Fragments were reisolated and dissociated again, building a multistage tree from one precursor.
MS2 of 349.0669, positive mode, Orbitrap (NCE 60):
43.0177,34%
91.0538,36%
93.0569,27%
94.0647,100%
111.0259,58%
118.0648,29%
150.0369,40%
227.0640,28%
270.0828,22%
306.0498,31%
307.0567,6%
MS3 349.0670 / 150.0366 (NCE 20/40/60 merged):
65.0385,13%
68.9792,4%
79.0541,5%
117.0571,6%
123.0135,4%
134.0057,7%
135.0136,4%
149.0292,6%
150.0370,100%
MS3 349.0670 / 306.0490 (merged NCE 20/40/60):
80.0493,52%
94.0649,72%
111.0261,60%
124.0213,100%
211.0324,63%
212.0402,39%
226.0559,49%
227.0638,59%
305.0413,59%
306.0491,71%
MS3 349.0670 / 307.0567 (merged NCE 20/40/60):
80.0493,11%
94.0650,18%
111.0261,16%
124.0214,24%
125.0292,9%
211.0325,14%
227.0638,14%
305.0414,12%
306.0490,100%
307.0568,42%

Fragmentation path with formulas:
C16H17N2O3S2+, minus C8H9NO3S gives C8H8NS+
C16H17N2O3S2+, minus C2H3O gives C14H14N2O2S2+
C16H17N2O3S2+, minus C2H2O gives C14H15N2O2S2+
- Selected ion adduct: [M+H]+
- So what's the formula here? C16H16N2O3S2
- Suggested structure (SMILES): Cc1cc(-c2csc(Nc3ccc(S(C)(=O)=O)cc3)n2)c(C)o1
